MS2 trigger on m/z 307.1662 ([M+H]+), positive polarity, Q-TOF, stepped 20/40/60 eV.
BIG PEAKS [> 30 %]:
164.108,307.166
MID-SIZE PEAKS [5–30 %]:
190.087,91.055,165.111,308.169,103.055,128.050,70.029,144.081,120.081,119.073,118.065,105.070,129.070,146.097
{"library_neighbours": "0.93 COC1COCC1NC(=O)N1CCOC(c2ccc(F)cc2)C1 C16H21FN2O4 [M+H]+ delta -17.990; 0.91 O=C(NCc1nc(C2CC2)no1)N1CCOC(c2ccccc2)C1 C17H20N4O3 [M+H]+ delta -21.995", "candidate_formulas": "C16H22N2O4 (+3.2 ppm), C11H23ClN6O2 (+6.0 ppm), C9H19FN8O3 (+8.2 ppm); 26 CHNOPSFCl formulas within 10 ppm", "formula": "C16H22N2O4", "precursor_ion": "C16H23N2O4+", "fragments": "190.087 C11H12NO2+, 164.108 C10H14NO+, 91.055 C7H7+", "smiles": "O=C(NCC1COCCO1)N1CCOC(c2ccccc2)C1"}
